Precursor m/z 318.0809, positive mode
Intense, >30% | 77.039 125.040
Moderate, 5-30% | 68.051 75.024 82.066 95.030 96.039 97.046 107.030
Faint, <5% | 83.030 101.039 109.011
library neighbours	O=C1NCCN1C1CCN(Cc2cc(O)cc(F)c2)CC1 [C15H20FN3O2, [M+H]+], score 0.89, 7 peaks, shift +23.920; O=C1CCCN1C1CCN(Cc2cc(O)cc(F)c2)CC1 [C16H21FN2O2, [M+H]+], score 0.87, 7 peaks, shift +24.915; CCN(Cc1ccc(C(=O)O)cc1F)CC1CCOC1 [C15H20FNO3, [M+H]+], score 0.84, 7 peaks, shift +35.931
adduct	[M+H]+
neutral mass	317.0733
candidate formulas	C13H16FNO5S (+1.0 ppm), C12H15NO9 (-3.3 ppm), C19H12ClN3 (+5.2 ppm), C9H10ClF2N9 (+6.5 ppm), C17H8FN5O (+7.4 ppm); 55 CHNOPSFCl formulas within 10 ppm
formula	C13H16FNO5S
fragments	125.040 C7H6FO+; 107.030 C7H4F+; 97.046 C6H6F+; 96.039 C6H5F+; 95.030 C6H4F+; 82.066 C5H8N+; 68.051 C4H6N+
groups	carboxylic acid, alcohol, sulfonamide, benzene ring, aryl fluoride
smiles	CCC1(O)CN(S(=O)(=O)c2cc(C(=O)O)cc(F)c2C)C1
name	3-[(3-ethyl-3-hydroxyazetidin-1-yl)sulfonyl]-5-fluoro-4-methylbenzoic acid
instrument	Bruker timsTOF Pro 2
collision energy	60 eV
ccs	169.4
